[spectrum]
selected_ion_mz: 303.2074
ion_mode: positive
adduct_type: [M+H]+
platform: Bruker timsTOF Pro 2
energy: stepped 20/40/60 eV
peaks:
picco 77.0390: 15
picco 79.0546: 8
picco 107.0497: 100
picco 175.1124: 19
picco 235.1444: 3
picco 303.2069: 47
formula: C18H26N2O2
smiles: c1(CN2CC(C)C(C(N)=O)C2)ccccc1OC1CCCC1
